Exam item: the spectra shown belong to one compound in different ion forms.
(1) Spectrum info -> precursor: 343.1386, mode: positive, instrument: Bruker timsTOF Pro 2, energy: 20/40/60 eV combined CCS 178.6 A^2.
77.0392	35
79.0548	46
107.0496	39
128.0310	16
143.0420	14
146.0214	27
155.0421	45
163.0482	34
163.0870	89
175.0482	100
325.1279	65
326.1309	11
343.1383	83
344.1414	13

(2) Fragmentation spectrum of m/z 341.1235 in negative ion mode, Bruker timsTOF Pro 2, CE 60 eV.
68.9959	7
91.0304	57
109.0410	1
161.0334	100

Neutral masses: 342.1313 from 343.1386 as [M+H]+; 342.1308 from 341.1235 as [M-H]-.
Formula: C15H17F3N4O2
Fragments: from the [M-H]- precursor, 161.0334 C6H4F3N2-, 91.0304 C5H3N2-, 68.9959 CF3-
Smiles: Cc1noc(C2CC(O)C(CNc3cccc(C(F)(F)F)n3)C2)n1
